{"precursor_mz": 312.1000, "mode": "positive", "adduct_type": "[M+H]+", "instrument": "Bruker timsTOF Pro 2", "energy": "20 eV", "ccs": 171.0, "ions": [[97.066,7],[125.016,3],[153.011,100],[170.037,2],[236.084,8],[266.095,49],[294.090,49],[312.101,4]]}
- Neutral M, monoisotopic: 311.0924
- Determine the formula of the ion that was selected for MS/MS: C15H19ClNO4+
- Assign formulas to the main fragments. 294.090 C15H17ClNO3+, 266.095 C14H17ClNO2+, 236.084 C13H15ClNO+, 153.011 C8H6ClO+, 97.066 C6H9O+
- Formula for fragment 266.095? C14H17ClNO2+
- So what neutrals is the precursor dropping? H2O (water) to 294.090; CH2O2 (formic acid (or H2O + CO)) to 266.095
- Which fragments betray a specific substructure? 125.016 = chlorobenzyl
- What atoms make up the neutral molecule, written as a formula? C15H18ClNO4
- Index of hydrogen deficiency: 7
- Which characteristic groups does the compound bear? carboxylic acid, amide, benzene ring, aryl chloride
- Molecular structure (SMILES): Cc1c(Cl)cccc1C(=O)NCC1(C(=O)O)CCOCC1
